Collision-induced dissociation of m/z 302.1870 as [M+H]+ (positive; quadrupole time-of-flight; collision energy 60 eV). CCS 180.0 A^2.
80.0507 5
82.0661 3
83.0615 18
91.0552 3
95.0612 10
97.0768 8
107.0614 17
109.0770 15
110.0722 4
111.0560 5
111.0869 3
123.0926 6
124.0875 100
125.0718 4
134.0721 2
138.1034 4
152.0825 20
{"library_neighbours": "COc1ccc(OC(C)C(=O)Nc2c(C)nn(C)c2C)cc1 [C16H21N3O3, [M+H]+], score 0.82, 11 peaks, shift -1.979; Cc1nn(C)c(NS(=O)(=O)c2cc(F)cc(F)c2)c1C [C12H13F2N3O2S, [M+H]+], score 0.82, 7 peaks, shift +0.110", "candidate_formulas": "C8H25FN7O2P (+1.9 ppm), C17H23N3O2 (+2.3 ppm), C12H24ClN7 (+5.2 ppm); 15 CHNOPSFCl formulas within 10 ppm", "formula": "C17H23N3O2", "smiles": "Cc1cc(C)c(OCC(=O)Nc2c(C)c(C)nn2C)c(C)c1"}
